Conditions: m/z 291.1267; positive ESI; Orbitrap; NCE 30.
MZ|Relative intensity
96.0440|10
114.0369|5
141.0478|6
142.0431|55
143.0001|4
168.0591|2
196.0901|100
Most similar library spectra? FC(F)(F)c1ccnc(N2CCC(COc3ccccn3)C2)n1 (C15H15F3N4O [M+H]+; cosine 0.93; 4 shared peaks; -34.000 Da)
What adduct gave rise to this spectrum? [M+H]+
Which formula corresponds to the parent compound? C14H18N4OS
How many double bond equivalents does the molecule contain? 8
Give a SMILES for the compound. CCc1nsc(N2CCC(Oc3ccccn3)CC2)n1
